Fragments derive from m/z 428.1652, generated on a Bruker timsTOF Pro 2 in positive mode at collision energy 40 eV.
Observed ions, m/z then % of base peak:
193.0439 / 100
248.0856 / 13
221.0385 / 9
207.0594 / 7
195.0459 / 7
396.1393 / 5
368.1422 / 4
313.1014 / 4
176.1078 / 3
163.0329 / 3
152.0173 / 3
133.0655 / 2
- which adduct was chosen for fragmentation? [M+H]+
- Which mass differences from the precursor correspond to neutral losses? CH4O (methanol) to 396.1393
- Composition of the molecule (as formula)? C22H25N3O4S
- Substructure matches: amide; phenol; methoxy; benzene ring; piperidine; thiophene; pyrimidine
- SMILES: COCc1nc(OC)c2c(C)c(C(=O)N3CCC(c4ccc(O)cc4)CC3)sc2n1
